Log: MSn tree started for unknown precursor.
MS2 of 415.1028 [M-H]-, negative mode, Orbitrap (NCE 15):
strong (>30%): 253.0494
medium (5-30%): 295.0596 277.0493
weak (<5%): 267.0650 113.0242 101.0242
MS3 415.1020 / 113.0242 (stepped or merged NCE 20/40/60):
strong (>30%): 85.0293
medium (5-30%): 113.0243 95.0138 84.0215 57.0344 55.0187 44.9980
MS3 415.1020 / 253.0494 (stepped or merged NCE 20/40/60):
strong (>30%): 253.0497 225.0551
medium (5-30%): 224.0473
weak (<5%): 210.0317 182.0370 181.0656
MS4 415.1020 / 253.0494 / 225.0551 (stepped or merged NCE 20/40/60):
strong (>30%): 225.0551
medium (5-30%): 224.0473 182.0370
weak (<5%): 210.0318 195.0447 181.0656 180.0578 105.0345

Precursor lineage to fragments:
C21H19O9-, minus C16H14O6 gives C5H5O3-
C21H19O9-, minus C6H10O5 gives C15H9O4-, minus CO gives C14H9O3-
{"formula": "C21H20O9", "np_class": "Polyketides > Polycyclic aromatic polyketides > Anthraquinones and anthrones", "smiles": "Cc1cc(OC2OC(CO)C(O)C(O)C2O)c2c(c1)C(=O)c1cccc(O)c1C2=O", "name": "Chrysophanein", "reported_from": "Picramnia latifolia"}
